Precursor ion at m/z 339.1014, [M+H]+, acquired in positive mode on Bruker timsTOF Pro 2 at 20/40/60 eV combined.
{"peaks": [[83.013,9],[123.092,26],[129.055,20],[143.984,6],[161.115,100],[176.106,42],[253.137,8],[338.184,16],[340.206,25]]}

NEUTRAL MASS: 338.0936
FORMULA: C15H18N2O5S
SMILES: COc1c(C)cc(S(=O)(=O)N2CC3C(=O)NC(=O)C3C2)cc1C
NAME: (3aR,6aS)-5-(4-methoxy-3,5-dimethylbenzenesulfonyl)-octahydropyrrolo[3,4-c]pyrrole-1,3-dione
